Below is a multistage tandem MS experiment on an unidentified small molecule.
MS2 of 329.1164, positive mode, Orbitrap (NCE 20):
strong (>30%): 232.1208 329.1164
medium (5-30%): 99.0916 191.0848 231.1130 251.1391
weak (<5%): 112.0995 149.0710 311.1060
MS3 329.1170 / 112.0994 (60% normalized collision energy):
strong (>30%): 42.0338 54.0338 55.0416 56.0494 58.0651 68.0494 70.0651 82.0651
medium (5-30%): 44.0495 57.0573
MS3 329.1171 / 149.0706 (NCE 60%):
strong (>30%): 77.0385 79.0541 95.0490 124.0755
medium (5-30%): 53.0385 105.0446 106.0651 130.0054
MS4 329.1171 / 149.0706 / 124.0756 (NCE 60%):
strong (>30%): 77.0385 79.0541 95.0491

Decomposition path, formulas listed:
C14H21N2O5S+, minus C8H9O5S gives C6H12N2+
Name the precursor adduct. [M+H]+. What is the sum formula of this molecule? C14H20N2O5S. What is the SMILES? CS(=O)(=O)N1CCN(CCOc2cccc(C(=O)O)c2)CC1.
